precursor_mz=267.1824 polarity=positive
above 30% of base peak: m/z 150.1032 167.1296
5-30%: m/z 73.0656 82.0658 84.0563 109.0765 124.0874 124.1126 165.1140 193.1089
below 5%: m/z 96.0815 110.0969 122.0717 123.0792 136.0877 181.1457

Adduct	[M+H]+
Formula	C13H22N4O2
Precursor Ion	C13H23N4O2+
Groups	amide, methoxy, piperidine
Smiles	O=C(C(CC)OC)N1CCC(c2nncn2C)CC1
Instrument	Bruker timsTOF Pro 2
Collision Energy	40 eV
Ccs	159.0
